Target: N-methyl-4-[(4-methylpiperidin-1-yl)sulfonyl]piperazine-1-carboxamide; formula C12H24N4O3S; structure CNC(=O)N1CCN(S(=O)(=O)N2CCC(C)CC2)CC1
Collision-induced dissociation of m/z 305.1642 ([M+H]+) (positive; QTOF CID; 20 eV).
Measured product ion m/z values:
Big peaks [over 30%]: 248.143 [C10H22N3O2S+]
Mid-size peaks [5 to 30%]: 100.113 [C6H14N+]; 126.092; 149.039; 250.141
Small peaks [up to 5%]: 305.163 [C12H25N4O3S+]
